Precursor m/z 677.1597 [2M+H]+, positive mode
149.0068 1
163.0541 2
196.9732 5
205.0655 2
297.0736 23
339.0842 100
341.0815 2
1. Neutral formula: C15H18N2O3S2
2. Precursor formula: C30H37N4O6S4+
3. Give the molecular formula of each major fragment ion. 196.9732 C8H5O2S2+
4. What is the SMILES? CC(=O)N1CCC(CNS(=O)(=O)c2csc3ccccc23)C1
5. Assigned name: N-[(1-acetylpyrrolidin-3-yl)methyl]-1-benzothiophene-3-sulfonamide
6. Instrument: Bruker timsTOF Pro 2
7. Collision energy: 20/40/60 eV combined
8. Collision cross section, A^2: 245.8
